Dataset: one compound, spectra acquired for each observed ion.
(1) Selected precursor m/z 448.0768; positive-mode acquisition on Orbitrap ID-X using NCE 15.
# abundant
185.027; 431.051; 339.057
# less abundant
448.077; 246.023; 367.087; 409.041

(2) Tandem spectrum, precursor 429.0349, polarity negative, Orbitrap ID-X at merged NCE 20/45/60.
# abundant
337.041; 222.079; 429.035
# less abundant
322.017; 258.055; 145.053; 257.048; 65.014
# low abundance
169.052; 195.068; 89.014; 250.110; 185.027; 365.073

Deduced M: 430.0430 from 448.0768 as [M+NH4]+, 430.0422 from 429.0349 as [M-H]-.
Q: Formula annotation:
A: C17H19ClN2O5S2
Q: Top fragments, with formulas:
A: from the [M-H]- precursor, 337.041 C15H14ClN2O3S-
Q: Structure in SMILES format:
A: COc1ccc(S(=O)(=O)Nc2ccc(Cl)c(N3CCCS3(=O)=O)c2)cc1C
